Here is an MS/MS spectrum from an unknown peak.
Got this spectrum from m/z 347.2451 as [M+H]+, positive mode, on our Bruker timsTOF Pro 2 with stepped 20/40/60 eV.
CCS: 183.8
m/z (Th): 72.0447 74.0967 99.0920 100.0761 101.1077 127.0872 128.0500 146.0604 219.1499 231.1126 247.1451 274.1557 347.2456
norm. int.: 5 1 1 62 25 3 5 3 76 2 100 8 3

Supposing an [M+H]+ ion, M works out to 347.2451 - 1.0073 = 346.2378 Da.
Formula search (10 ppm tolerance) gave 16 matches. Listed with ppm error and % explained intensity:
C12H30N10S +0.8 ppm, 44%
C19H30N4O2 +2.7 ppm, 99%
C9H28F2N10O2 +3.9 ppm, 46%
C14H31ClN8 +5.2 ppm, 73%
C12H27FN10O +7.2 ppm, 63%
Given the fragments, C19H30N4O2 is the most plausible formula (+2.7 ppm; RDBE 7).
Here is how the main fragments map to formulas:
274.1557 C15H20N3O2+, loss of C4H11N
247.1451 C14H19N2O2+, loss of C5H12N2
219.1499 C13H19N2O+, loss of C6H12N2O
128.0500 C9H6N+, loss of C10H25N3O2
101.1077 C5H13N2+, loss of C14H18N2O2
100.0761 C5H10NO+, loss of C14H21N3O
72.0447 C3H6NO+, loss of C16H25N3O
ID: CC(C)N(C)C(=O)NC(Cc1ccccc1)C(=O)N1CCN(C)CC1  FORMULA: C19H30N4O2
